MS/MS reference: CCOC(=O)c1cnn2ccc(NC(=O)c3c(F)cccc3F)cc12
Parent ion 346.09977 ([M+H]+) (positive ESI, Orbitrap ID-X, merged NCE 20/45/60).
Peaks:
141.01455	100
346.09912	99
300.05772	27
161.03445	23
318.06815	20
135.05514	13
179.04509	13
162.01854	6
